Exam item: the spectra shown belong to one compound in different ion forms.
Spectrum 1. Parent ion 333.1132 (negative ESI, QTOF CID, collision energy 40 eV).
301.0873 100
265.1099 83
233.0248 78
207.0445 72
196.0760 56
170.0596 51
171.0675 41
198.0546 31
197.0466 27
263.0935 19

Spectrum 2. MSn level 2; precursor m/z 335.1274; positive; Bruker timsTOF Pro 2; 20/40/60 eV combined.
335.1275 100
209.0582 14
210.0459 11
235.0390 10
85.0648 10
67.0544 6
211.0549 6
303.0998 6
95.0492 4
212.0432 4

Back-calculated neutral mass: 334.1205 from 333.1132 as [M-H]-; 334.1201 from 335.1274 as [M+H]+.
Formula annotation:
C16H19ClN4O2
Can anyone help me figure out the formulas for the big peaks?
from the [M+H]+ precursor, 303.0998 C15H16ClN4O+; 235.0390 C10H8ClN4O+; 209.0582 C9H10ClN4+; 85.0648 C5H9O+; 67.0544 C5H7+
Molecular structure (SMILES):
COCCC1(C(=O)Nc2ccc(-c3n[nH]c(C)n3)c(Cl)c2)CC1
